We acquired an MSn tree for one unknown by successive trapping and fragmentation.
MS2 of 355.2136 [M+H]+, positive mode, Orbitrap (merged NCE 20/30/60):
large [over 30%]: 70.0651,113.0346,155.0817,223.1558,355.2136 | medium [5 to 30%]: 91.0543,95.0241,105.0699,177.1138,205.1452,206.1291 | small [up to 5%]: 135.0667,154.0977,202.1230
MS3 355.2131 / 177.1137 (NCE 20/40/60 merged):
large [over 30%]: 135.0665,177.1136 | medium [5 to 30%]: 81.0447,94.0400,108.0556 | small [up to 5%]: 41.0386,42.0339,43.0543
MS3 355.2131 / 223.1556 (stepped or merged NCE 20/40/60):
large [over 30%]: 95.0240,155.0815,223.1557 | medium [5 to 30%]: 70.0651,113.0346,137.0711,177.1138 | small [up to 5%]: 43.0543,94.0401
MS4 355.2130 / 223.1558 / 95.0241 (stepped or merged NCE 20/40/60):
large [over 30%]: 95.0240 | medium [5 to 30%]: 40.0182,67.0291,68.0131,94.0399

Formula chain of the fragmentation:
C20H27N4O2+, minus C11H14O2 gives C9H13N4+
C20H27N4O2+, minus C9H8O gives C11H19N4O+, minus C7H16N2 gives C4H3N2O+
Give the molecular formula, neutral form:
C20H26N4O2
Identify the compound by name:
N-[1-(3-phenylpropanoyl)pyrrolidin-3-yl]-1-(propan-2-yl)-1H-imidazole-4-carboxamide
Enter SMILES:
CC(C)n1cnc(C(=O)NC2CCN(C(=O)CCc3ccccc3)C2)c1
